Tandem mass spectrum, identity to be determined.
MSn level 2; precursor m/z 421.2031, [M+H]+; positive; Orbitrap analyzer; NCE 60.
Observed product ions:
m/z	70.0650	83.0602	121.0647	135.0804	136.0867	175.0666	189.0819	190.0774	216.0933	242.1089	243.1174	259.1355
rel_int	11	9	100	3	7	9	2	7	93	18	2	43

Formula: C24H25FN4O2
Smiles: COc1ccc(CCC(=O)N2CCN(c3ccc(-c4ccc(F)cc4)nn3)CC2)cc1
